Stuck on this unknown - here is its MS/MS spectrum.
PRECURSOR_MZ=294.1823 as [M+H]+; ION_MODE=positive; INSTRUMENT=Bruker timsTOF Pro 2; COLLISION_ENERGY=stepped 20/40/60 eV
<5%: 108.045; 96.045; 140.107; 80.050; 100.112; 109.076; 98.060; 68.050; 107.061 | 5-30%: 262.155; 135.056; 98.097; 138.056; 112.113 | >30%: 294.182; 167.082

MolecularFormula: C15H23N3O3. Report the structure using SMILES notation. COC(=O)c1c(C)nn(CC(=O)N2CCCCC2C)c1C. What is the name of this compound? methyl 3,5-dimethyl-1-[2-(2-methylpiperidin-1-yl)-2-oxoethyl]-1H-pyrazole-4-carboxylate.
